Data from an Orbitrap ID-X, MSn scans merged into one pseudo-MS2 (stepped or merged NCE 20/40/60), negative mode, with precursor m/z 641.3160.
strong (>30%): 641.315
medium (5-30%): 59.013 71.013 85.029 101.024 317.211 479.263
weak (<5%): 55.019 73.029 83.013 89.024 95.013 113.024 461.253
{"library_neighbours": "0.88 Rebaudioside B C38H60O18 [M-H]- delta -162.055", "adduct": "[M-H]-", "neutral_mass": "642.3251", "formula": "C32H50O13", "precursor_ion": "C32H49O13-", "fragments": "479.263 C26H39O8-, 317.211 C20H29O3-, 113.024 C5H5O3-, 101.024 C4H5O3-, 85.029 C4H5O2-, 73.029 C3H5O2-, 71.013 C3H3O2-, 59.013 C2H3O2-", "neutral_losses": "C6H10O5 (an anhydrohexose) to 479.263", "diagnostic_ions": "113.024 = hexuronic-acid or hexose ring fragment, 59.013 = acetate or sugar cross-ring ion", "smiles": "C12(C)CCCC(C)(C(=O)O)C1CCC13CC(=C)C(OC4OC(CO)C(O)C(O)C4OC4OC(CO)C(O)C(O)C4O)(CCC12)C3", "name": "Steviolbioside", "reported_from": "Stevia rebaudiana"}
